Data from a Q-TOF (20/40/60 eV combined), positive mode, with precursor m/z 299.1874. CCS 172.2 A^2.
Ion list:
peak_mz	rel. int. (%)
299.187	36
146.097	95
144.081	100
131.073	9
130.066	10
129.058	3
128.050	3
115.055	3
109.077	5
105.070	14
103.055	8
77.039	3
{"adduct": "[M+H]+", "formula": "C17H22N4O", "smiles": "Cc1n[nH]c(C)c1CC(=O)NC1CN(C)Cc2ccccc21"}
